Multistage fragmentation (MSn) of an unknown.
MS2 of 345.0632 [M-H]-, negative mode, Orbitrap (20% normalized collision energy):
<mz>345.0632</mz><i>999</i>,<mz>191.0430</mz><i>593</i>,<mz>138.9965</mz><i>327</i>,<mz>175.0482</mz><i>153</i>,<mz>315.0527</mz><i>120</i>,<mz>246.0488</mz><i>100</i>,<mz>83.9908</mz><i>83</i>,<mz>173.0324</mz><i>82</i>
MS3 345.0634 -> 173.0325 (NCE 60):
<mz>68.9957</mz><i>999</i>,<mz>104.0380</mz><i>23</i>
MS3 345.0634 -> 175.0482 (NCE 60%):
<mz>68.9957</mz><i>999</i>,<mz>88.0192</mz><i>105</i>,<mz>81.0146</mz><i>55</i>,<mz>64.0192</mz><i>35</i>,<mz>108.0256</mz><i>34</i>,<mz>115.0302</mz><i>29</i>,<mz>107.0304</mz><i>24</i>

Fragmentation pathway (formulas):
C13H12F3N4O2S- -(C6H8N2O2S)-> C7H4F3N2-
C13H12F3N4O2S- -(C6H6N2O2S)-> C7H6F3N2-
formula	C13H13F3N4O2S
smiles	O=C(Cn1nc(C(F)(F)F)c2c1CCOC2)NCc1nccs1
